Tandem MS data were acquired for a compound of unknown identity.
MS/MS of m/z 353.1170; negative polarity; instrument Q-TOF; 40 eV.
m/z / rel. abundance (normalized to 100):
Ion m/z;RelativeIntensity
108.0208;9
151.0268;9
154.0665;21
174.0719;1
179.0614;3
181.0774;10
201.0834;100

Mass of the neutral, [M-H]- basis: 353.1170 + 1.0073 = 354.1243 Da
Formula: C17H15FN6O2, +0.6 ppm, RDBE 13 (one of 89 candidates at 10 ppm).
The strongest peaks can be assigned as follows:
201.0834 C12H10FN2-, loss of C5H4N4O2
181.0774 C12H9N2-, loss of C5H5FN4O2
151.0268 C5H3N4O2-, loss of C12H11FN2
108.0208 C4H2N3O-, loss of C13H12FN3O
Fragment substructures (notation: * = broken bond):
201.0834 *c1nn(-c2ccccc2F)c2c1CCC2
181.0774 *c1ccccc1-n1nc(*)c2c1CCC2
151.0268 *C(=O)Nc1cc(C(N)=O)n[nH]1
108.0208 *c1cc(C(N)=O)n[nH]1
The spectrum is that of 5-[1-(2-fluorophenyl)-1H,4H,5H,6H-cyclopenta[c]pyrazole-3-amido]-1H-pyrazole-3-carboxamide, C17H15FN6O2, SMILES [nH]1nc(C(N)=O)cc1NC(=O)c1nn(-c2ccccc2F)c2c1CCC2.
